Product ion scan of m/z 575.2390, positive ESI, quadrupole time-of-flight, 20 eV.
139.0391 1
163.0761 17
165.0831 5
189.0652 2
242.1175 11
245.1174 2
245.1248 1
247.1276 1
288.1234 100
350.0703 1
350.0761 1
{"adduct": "[2M+H]+", "formula": "C16H17NO4", "smiles": "Cc1ccc(C(=O)NC(C(=O)O)c2ccc(C)c(C)c2)o1"}
